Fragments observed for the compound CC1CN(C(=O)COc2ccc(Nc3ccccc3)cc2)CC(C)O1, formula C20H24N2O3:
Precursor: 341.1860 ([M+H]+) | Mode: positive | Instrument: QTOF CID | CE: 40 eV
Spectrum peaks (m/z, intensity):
HIGH (30-100%)	184.0764 185.0839
MID (5-30%)	198.0920
LOW (0-5%)	98.0967 116.1075 129.0705 156.0808
CCS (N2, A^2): 195.0
